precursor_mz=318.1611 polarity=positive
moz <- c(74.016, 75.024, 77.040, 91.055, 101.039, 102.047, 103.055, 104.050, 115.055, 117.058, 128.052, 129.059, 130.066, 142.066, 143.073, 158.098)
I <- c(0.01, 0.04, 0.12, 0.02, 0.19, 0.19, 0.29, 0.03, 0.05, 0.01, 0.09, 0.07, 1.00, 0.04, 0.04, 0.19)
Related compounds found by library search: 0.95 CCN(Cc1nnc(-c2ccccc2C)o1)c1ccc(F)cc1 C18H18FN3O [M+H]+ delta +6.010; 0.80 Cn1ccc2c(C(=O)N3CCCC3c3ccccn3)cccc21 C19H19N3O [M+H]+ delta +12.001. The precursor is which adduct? [M+H]+. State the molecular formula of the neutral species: C20H19N3O. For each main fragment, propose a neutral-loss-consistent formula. 158.098 C11H12N+, 130.066 C9H8N+, 103.055 C8H7+, 102.047 C8H6+, 101.039 C8H5+. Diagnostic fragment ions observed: 77.040 = phenyl. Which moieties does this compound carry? aniline nitrogen, benzene ring, alkyne. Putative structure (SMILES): C#Cc1cccc(N(CC)Cc2nnc(-c3ccc(C)cc3)o2)c1. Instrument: Bruker timsTOF Pro 2. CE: 60 eV. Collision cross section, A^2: 185.7.
